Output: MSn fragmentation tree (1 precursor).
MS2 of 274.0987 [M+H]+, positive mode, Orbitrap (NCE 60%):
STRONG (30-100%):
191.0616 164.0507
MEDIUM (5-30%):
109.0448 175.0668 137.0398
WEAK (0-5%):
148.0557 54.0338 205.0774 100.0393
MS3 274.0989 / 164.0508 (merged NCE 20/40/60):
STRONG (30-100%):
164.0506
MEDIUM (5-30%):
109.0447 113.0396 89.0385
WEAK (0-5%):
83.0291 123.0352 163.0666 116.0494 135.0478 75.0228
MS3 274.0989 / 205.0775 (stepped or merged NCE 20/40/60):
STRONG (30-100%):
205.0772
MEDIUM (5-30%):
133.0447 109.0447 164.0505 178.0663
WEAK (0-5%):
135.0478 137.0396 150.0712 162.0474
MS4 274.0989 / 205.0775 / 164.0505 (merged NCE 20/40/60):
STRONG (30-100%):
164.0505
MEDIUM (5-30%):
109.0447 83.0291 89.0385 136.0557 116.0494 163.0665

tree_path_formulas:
C14H13FN3O2+, minus C5H6N2O gives C9H7FNO+
C14H13FN3O2+, minus C3H3NO gives C11H10FN2O+, minus C2H3N gives C9H7FNO+
Question: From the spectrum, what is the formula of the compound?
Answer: C14H12FN3O2
Question: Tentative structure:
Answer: Cn1nccc1-c1ccc(F)cc1OCc1ccon1
